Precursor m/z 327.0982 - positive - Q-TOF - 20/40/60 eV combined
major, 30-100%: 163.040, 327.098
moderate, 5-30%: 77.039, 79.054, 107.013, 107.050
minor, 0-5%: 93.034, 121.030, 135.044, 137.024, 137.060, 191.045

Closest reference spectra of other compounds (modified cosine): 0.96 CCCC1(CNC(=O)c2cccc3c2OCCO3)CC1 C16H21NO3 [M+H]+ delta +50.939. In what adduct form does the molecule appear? [M+H]+. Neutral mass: 326.0903. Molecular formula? C17H14N2O5. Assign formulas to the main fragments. 163.040 C9H7O3+; 107.050 C7H7O+; 107.013 C6H3O2+. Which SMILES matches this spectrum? Cn1c(=O)oc2cc(NC(=O)c3cccc4c3OCCO4)ccc21.
